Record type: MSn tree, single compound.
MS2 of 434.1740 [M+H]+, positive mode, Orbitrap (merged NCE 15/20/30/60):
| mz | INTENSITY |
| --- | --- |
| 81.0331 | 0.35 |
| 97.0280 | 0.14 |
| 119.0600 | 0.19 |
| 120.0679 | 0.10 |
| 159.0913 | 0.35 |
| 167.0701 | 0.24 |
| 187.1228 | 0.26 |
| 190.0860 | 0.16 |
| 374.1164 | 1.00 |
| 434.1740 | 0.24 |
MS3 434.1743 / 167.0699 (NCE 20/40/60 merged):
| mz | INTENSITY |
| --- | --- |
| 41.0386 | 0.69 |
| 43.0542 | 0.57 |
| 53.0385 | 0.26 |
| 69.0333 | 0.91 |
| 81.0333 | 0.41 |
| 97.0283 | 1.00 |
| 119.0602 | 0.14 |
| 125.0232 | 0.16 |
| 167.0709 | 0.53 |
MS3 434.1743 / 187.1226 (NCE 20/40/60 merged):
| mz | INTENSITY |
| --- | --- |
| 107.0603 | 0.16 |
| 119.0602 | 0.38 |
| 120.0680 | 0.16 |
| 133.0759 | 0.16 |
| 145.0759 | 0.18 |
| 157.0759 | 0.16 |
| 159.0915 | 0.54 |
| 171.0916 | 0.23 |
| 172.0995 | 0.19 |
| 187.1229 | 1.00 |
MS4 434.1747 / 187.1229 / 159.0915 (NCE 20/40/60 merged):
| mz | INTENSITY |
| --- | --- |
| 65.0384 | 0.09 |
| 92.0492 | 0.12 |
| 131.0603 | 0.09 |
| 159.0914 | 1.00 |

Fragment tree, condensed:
C21H28N3O5S+, minus C12H17N3O2S gives C9H11O3+
C21H28N3O5S+, minus C9H13NO5S gives C12H15N2+, minus C2H4 gives C10H11N2+
1. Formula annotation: C21H27N3O5S
2. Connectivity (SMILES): CC(C)OCc1ccc(C(=O)N2CCC(N3c4ccccc4N(C)S3(=O)=O)CC2)o1
